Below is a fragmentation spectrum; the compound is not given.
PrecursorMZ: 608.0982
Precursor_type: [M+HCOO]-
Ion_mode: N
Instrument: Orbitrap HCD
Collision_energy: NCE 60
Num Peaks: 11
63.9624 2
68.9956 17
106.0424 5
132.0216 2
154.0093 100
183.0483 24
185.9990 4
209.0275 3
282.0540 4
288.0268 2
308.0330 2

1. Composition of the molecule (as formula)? C25H20F7NO4S
2. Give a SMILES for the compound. CCS(=O)(=O)c1ccc(CC(=O)Nc2ccc(-c3ccc(C(O)(C(F)(F)F)C(F)(F)F)cc3F)cc2)cc1
